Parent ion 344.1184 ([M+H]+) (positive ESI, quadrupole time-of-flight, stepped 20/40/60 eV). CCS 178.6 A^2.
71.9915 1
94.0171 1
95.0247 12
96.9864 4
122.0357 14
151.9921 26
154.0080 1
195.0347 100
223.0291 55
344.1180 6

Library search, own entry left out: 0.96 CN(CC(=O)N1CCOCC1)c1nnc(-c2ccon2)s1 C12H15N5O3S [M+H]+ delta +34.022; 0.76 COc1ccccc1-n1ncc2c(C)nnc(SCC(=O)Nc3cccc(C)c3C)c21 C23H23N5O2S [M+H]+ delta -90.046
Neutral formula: C16H17N5O2S
Assigned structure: CCc1ccccc1NC(=O)CN(C)c1nnc(-c2ccon2)s1
